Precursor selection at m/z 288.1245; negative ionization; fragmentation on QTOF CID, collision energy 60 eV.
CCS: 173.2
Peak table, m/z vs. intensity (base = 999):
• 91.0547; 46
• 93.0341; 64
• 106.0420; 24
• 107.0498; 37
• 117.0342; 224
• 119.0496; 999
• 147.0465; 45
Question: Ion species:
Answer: [M-H]-
Question: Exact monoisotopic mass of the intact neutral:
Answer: 289.1314
Question: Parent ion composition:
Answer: C16H18NO4-
Question: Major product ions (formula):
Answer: 119.0496 C8H7O-; 117.0342 C8H5O-; 93.0341 C6H5O-
Question: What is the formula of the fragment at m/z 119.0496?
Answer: C8H7O-
Question: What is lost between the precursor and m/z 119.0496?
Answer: C8H11NO3
Question: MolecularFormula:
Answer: C16H19NO4
Question: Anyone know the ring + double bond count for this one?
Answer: 8
Question: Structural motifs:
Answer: carboxylic acid; amide; benzene ring
Question: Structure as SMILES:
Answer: O=C(NC1(C(=O)O)CCCCC1)C1Cc2ccccc2O1
